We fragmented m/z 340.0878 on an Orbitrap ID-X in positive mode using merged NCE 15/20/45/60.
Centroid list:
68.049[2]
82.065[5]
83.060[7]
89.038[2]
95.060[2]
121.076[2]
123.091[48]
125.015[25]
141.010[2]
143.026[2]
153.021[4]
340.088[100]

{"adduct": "[M+H]+", "formula": "C15H18ClN3O2S", "groups": "sulfonamide, benzene ring, imidazole, aryl chloride", "smiles": "Cc1c(Cl)cccc1S(=O)(=O)N1CC(Cn2ccnc2C)C1"}
